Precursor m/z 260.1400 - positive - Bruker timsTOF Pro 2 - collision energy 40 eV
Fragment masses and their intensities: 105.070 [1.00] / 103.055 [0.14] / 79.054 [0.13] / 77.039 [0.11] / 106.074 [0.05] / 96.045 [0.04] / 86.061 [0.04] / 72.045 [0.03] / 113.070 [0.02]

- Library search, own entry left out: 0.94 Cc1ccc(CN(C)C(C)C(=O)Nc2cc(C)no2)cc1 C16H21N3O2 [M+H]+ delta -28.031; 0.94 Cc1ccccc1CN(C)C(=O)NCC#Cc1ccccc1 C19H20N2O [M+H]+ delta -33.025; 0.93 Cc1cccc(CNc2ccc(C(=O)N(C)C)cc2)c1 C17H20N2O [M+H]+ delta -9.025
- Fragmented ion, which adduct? [M+H]+
- State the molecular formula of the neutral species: C14H17N3O2
- Structure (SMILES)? Cc1noc(C)c1NC(=O)NC(C)c1ccccc1
